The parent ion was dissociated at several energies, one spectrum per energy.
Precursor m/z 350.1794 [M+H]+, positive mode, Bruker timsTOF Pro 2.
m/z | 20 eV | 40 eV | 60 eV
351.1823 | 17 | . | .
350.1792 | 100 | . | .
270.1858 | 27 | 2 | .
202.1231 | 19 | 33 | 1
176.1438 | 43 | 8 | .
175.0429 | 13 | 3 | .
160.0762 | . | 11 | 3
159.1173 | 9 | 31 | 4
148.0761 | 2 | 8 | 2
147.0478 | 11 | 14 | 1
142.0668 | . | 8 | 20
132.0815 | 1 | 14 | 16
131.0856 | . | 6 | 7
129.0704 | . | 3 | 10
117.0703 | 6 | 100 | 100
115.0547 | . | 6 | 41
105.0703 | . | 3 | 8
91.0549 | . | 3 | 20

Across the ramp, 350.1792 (C19H28NO3S+) is the base peak at the low end and 117.0703 (C9H9+) at the high end.
1. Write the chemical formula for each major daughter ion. 270.1858 C18H24NO+; 202.1231 C13H16NO+; 176.1438 C12H18N+; 175.0429 C7H11O3S+; 160.0762 C10H10NO+; 159.1173 C12H15+; 147.0478 C6H11O2S+; 142.0668 C10H8N+
2. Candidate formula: C19H27NO3S
3. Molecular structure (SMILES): CCCC1c2ccccc2CCN1C(=O)CC1(CS(C)(=O)=O)CC1
